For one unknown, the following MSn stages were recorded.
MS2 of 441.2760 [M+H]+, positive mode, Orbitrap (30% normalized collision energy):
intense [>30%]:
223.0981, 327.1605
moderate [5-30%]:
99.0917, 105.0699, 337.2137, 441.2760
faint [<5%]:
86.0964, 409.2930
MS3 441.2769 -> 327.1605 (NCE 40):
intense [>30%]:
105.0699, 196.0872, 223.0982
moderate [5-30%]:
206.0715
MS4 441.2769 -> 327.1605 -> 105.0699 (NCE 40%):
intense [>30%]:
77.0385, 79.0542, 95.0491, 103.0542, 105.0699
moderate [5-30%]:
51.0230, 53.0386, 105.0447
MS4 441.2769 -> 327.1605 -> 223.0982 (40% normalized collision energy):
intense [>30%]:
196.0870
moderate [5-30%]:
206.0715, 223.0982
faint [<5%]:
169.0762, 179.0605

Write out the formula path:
C27H33N6+ -(C6H14N2)-> C21H19N4+ -(C13H10N4)-> C8H9+
C27H33N6+ -(C6H14N2)-> C21H19N4+ -(C8H8)-> C13H11N4+
Question: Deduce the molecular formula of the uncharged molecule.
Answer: C27H32N6
Question: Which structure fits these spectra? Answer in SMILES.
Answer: CCN1CCN(Cc2ccc(-c3cc4c(NC(C)c5ccccc5)ncnc4[nH]3)cc2)CC1
